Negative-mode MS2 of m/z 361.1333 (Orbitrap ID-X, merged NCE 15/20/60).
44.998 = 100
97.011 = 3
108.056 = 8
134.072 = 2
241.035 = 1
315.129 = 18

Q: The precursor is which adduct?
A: [M+HCOO]-
Q: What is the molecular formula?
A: C16H20N4OS
Q: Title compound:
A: 6-methyl-N-[1-(4-methylthiophene-2-carbonyl)piperidin-4-yl]pyrimidin-4-amine
Q: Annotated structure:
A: Cc1csc(C(=O)N2CCC(Nc3cc(C)ncn3)CC2)c1
